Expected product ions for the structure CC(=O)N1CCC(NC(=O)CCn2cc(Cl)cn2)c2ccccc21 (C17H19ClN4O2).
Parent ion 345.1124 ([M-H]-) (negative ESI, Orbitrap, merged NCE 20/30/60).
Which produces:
{345.112 -- 14 (C17H18ClN4O2-) | 303.102 -- 34 (C15H16ClN4O-) | 214.038 -- 3 | 172.028 -- 73 (C6H7ClN3O-) | 100.991 -- 100 (C3H2ClN2-) | 41.998 -- 5 (CNO-)}
